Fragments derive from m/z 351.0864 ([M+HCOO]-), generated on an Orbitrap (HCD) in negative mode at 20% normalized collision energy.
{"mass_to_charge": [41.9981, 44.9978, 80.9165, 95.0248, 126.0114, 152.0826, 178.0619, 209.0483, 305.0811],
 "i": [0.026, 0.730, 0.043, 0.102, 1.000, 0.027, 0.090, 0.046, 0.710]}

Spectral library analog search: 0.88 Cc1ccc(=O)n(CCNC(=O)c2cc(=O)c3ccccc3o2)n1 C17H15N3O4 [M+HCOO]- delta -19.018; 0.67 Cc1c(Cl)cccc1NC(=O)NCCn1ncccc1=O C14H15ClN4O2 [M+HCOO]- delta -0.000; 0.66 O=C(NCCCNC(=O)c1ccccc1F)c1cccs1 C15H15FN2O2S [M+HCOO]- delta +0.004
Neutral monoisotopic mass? 306.0884
Molecular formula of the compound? C14H15ClN4O2
Structurally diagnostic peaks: 41.9981 = cyanate
Proposed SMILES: O=C(NCCCn1ncccc1=O)Nc1ccc(Cl)cc1
